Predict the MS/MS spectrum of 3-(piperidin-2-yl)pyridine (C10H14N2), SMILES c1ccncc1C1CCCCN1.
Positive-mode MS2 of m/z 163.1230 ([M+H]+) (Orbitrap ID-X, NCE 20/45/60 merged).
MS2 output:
65.0384:5 91.0541:13 92.0493:22 93.0572:7 94.0650:13 117.0572:16 118.0650:22 120.0807:5 130.0651:12 131.0730:7 146.0965:13 163.1231:100
